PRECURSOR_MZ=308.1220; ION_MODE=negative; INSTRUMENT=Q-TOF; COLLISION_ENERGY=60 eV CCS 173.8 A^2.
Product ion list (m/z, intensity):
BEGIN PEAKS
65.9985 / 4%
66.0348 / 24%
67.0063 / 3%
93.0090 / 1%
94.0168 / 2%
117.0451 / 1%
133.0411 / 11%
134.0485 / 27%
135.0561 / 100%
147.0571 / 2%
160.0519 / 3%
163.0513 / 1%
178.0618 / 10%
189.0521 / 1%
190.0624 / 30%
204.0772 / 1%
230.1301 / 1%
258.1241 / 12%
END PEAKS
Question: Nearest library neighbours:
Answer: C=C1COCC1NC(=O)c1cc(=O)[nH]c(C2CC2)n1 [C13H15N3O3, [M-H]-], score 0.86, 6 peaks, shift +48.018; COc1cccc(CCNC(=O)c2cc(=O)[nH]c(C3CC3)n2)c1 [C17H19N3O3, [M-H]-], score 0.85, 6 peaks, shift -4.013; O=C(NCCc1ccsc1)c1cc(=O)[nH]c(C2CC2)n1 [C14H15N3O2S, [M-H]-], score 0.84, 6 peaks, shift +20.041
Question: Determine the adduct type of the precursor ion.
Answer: [M-H]-
Question: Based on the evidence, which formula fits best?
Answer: C15H17F2N3O2
Question: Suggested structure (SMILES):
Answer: O=C(c1cc(=O)[nH]c(C2CC2)n1)N1CCC2C(CC1)C2(F)F
